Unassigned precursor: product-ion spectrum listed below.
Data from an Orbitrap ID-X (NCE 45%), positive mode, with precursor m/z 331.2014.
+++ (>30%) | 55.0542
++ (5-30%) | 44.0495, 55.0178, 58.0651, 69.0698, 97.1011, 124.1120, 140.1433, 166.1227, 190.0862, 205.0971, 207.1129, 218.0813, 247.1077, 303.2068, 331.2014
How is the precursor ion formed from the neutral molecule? [M+H]+. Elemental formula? C19H26N2O3. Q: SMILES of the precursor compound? CCOc1ccc(N2C(=O)CC(N3CCCCC3CC)C2=O)cc1. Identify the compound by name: 1-(4-ethoxyphenyl)-3-(2-ethyl-1-piperidinyl)-2,5-pyrrolidinedione.
